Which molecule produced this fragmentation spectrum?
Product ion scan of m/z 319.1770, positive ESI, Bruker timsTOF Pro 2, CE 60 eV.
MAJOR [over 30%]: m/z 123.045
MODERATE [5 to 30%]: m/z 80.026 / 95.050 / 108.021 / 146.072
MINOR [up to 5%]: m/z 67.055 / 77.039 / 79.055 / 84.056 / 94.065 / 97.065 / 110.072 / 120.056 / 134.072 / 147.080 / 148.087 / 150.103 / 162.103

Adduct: [M+H]+
Formula: C16H22N4O3
Smiles: c1nnc(C2CC(O)C(CNC(=O)c3ccoc3CC)C2)n1C
